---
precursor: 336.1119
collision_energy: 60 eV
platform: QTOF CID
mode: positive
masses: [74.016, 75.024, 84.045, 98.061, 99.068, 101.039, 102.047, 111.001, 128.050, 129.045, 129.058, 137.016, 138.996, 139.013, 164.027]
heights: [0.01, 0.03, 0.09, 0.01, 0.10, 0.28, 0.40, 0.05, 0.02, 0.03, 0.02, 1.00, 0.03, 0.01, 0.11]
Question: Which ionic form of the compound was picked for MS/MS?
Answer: [M+H]+
Question: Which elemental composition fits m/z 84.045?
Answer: C4H6NO+
Question: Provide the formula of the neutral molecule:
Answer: C16H18ClN3O3
Question: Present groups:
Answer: amide; tertiary amine; benzene ring; morpholine; aryl chloride
Question: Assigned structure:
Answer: CC1OCCN(Cc2coc(-c3cccc(Cl)c3)n2)C1C(N)=O
Question: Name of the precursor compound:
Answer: (2R,3S)-4-{[2-(3-chlorophenyl)-1,3-oxazol-4-yl]methyl}-2-methylmorpholine-3-carboxamide
